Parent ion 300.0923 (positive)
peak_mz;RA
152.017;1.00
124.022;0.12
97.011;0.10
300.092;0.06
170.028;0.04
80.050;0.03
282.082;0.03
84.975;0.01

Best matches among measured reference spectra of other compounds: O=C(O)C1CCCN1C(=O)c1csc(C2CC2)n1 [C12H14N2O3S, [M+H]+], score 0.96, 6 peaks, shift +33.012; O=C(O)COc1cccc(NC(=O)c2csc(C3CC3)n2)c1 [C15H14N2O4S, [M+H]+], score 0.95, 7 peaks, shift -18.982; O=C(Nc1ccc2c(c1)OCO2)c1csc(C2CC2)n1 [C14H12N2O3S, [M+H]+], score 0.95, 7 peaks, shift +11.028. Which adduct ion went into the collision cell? [M+H]+. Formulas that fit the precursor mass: C8H12F3N5O4 (+3.0 ppm), C14H13N5OS (+3.2 ppm), C13H17NO5S (+7.6 ppm); 39 CHNOPSFCl formulas within 10 ppm. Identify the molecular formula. C14H13N5OS. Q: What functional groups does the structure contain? amide, nitrile, pyrazole, thiazole. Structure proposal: N#Cc1c(C2CC2)n[nH]c1NC(=O)c1csc(C2CC2)n1. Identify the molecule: N-(4-cyano-3-cyclopropyl-1H-pyrazol-5-yl)-2-cyclopropyl-1,3-thiazole-4-carboxamide. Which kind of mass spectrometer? Bruker timsTOF Pro 2. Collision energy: stepped 20/40/60 eV. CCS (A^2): 173.1.
